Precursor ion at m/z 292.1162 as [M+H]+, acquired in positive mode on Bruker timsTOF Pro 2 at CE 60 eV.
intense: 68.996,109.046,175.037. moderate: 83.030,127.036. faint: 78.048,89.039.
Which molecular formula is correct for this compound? C13H16F3NO3. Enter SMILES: O(c1ccc(CN(C)C2COCC2O)cc1)C(F)(F)F.
